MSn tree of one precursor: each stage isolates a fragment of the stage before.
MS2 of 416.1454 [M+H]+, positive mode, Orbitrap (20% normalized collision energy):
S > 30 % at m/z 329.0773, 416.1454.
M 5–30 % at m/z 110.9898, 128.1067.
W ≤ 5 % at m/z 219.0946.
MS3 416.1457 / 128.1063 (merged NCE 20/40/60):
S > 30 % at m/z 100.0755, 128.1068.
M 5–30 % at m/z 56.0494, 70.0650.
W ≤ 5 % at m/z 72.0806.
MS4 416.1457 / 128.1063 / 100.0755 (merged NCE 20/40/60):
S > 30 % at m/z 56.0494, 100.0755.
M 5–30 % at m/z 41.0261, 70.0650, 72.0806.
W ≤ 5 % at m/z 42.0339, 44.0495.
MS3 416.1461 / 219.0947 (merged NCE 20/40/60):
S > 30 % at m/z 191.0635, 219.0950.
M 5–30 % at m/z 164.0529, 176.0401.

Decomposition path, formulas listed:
C21H26N3O2S2+, minus C14H12N2OS2 gives C7H14NO+, minus C2H4 gives C5H10NO+
C21H26N3O2S2+, minus C9H11NO2S gives C12H15N2S+
Q: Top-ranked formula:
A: C21H25N3O2S2
Q: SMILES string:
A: C1COCCN1CCCN(C(=O)c1cccs1)c1nc2ccc(CC)cc2s1
